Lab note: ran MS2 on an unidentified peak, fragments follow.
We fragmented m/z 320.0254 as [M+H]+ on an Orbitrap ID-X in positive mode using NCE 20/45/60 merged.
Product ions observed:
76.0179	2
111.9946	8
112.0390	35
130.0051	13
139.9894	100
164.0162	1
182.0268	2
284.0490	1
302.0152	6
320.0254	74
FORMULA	C14H10ClN3O2S
GROUPS	amide; methoxy; benzene ring; pyridine; thiazole; aryl chloride
SMILES	COc1ccc2nc(NC(=O)c3cccnc3Cl)sc2c1
NAME	2-chloro-N-(6-methoxy-1,3-benzothiazol-2-yl)nicotinamide
